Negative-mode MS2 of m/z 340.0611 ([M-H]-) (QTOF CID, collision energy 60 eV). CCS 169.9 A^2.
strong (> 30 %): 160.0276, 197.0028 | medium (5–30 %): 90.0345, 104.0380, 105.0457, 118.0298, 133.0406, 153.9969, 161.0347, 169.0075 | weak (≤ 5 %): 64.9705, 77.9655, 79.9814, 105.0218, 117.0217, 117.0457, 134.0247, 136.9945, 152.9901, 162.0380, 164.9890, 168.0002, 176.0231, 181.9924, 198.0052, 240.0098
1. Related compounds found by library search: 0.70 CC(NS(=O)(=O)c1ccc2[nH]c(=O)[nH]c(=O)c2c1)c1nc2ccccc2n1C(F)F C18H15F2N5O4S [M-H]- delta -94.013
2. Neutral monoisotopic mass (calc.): 341.0682
3. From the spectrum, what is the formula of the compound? C13H15N3O6S
4. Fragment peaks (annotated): 240.0098 C8H6N3O4S-, 197.0028 C7H5N2O3S-, 133.0406 C7H5N2O-, 77.9655 NO2S-
5. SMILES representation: CC(CNS(=O)(=O)c1ccc2[nH]c(=O)[nH]c(=O)c2c1)CC(=O)O
